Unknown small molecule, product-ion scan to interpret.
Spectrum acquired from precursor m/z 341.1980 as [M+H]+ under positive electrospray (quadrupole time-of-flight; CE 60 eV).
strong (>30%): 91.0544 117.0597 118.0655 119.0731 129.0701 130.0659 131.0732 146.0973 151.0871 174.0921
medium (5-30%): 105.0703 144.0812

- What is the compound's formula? C19H24N4O2
- Structure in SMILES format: c1ccc(CNC(=O)c2cc(C(C)C)nn2C)cc1N1CCCC1=O
- Exam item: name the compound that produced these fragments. 1-methyl-N-{[3-(2-oxopyrrolidin-1-yl)phenyl]methyl}-3-(propan-2-yl)-1H-pyrazole-5-carboxamide
